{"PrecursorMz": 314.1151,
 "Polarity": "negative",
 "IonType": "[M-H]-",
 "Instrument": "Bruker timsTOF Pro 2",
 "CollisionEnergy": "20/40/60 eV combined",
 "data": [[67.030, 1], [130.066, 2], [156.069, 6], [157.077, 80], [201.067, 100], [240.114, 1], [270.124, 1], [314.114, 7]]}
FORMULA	C16H17N3O4
FRAGMENTS	157.077 C10H9N2-; 156.069 C10H8N2-
GROUPS	carboxylic acid; amide; benzene ring; morpholine; pyrazole
SMILES	c1cc(-n2cccn2)c(C)cc1C(=O)N1CCOCC1C(=O)O
